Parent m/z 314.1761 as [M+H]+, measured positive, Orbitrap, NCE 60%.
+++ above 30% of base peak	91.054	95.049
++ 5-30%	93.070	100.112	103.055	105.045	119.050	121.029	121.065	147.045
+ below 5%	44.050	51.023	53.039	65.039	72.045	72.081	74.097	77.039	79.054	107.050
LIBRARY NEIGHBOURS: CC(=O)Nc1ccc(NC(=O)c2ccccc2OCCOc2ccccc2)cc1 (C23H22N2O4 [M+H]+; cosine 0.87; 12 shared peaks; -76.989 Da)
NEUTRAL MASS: 313.1678
FORMULA: C19H23NO3
FRAGMENTS: 147.045 C9H7O2+; 121.065 C8H9O+; 121.029 C7H5O2+; 119.050 C8H7O+; 103.055 C8H7+; 95.049 C6H7O+; 93.070 C7H9+; 91.054 C7H7+
SMILES: CCN(CC)C(=O)c1ccccc1OCCOc1ccccc1
